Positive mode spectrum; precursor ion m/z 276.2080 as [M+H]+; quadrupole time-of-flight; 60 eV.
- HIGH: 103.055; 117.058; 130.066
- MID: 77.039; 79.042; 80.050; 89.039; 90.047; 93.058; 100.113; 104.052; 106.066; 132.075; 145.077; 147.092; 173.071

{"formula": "C16H25N3O", "smiles": "CNC(CC(C)C)C(=O)NC(c1ccncc1)C1CC1"}
